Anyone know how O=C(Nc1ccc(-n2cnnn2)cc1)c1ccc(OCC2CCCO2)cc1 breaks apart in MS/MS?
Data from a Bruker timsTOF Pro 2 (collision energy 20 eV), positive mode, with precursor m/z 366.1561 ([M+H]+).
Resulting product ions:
338.1504 28
254.0929 15
205.0865 100
160.0508 3
121.0287 49
85.0648 12
Collision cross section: 210.1
